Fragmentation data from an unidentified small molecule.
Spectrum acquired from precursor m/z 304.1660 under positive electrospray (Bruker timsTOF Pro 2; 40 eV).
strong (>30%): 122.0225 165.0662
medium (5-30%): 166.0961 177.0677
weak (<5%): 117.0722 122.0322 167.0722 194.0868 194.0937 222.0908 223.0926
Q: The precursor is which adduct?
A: [M+H]+
Q: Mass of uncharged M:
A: 303.1583
Q: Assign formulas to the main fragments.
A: 177.0677 C9H9N2O2+, 166.0961 C8H12N3O+, 165.0662 C8H9N2O2+, 122.0225 C6H4NO2+
Q: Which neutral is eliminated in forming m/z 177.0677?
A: C7H13NO
Q: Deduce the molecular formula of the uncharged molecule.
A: C16H21N3O3
Q: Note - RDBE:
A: 8
Q: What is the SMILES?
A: O=C1CN(C(=O)c2ccnc(OC3CCCCC3)c2)CCN1
